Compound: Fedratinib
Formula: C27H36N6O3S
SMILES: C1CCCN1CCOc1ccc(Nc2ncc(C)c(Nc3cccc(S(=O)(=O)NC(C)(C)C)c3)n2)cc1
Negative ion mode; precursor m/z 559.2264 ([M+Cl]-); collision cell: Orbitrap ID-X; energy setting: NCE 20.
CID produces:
523.2474 (1.00)
201.0128 (0.34)
143.0078 (0.08)
